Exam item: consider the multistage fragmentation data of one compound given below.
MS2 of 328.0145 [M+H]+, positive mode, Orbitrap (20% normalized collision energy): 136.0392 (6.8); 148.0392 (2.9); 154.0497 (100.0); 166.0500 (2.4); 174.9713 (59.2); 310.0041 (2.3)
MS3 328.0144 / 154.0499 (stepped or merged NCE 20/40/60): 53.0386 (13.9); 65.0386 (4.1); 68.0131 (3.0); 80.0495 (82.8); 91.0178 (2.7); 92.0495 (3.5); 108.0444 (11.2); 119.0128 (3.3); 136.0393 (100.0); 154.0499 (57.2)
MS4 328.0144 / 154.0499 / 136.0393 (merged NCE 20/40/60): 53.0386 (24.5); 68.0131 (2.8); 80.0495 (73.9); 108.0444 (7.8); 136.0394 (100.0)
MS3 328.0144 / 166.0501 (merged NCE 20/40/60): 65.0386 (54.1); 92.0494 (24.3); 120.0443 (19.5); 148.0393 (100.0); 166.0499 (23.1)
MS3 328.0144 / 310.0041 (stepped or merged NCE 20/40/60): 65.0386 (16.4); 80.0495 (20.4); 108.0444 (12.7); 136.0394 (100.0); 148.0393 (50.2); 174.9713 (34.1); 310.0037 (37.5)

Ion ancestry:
C14H12Cl2NO4+, minus C7H4Cl2O gives C7H8NO3+, minus H2O gives C7H6NO2+
C14H12Cl2NO4+, minus C6H4Cl2O gives C8H8NO3+
C14H12Cl2NO4+, minus H2O gives C14H10Cl2NO3+
- Formula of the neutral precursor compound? C14H11Cl2NO4
- Structure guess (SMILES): O=C(O)c1ccc(NCc2cc(Cl)cc(Cl)c2O)cc1O
